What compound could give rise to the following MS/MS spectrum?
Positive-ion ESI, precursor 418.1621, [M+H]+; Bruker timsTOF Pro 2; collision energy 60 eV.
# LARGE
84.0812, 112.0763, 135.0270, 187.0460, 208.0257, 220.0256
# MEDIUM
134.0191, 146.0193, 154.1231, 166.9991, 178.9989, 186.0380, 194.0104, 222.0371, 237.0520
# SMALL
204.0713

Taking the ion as [M+H]+, the neutral mass is 418.1621 - 1.0073 = 417.1548 Da.
Taking C21H27N3O2S2 from the 147 candidates at 10 ppm (+0.8 ppm error, RDBE 10).
My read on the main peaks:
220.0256 C11H10NS2+, loss of C10H18N2O2
208.0257 C10H10NS2+, loss of C11H18N2O2
187.0460 C11H9NS+, loss of C10H19N2O2S
112.0763 C6H10NO+, loss of C15H18N2OS2
84.0812 C5H10N+, loss of C16H18N2O2S2; tetrahydropyridinium (piperidine type)
Substructure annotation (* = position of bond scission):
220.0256 *CCc1sc(-c2csc(C)n2)cc1C*
84.0812 *C1CCCN(*)C1
Confirmed: CCCC(=O)N1CCCC(C(=O)N2CCc3sc(-c4csc(C)n4)cc3C2)C1 (C21H27N3O2S2).
